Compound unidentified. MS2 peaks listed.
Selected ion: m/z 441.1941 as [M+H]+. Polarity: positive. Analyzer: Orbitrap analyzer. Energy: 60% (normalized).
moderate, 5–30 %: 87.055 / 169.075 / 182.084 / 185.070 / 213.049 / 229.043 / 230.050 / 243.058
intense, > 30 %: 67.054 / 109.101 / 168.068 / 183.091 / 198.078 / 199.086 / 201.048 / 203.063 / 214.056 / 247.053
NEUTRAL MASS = 440.1882
PRECURSOR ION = C23H29N4O3S+
FRAGMENTS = 247.053 C12H11N2O2S+, 230.050 C12H10N2OS+, 229.043 C12H9N2OS+, 214.056 C12H10N2S+, 203.063 C11H11N2S+, 201.048 C11H9N2S+, 109.101 C8H13+, 67.054 C5H7+
FORMULA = C23H28N4O3S
RDBE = 12
GROUPS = amide; aniline nitrogen; sulfonamide; benzene ring; pyridine
SMILES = Cc1ccc(N2CN(CC(=O)NCCC3=CCCCC3)S(=O)(=O)c3cccnc32)cc1
